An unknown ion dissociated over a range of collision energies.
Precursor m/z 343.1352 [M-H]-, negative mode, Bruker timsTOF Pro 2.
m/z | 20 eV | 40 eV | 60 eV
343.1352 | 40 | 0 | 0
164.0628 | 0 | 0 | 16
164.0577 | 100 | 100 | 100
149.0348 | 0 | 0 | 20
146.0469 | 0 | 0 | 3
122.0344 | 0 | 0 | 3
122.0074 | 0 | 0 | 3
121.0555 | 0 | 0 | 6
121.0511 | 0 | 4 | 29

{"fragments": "164.0577 C6H6N5O-; 149.0348 C5H3N5O-; 121.0511 C5H5N4-", "formula": "C16H20N6OS", "smiles": "Cn1ncc2c(=O)[nH]c(NCC(c3cccs3)N3CCCC3)nc21"}
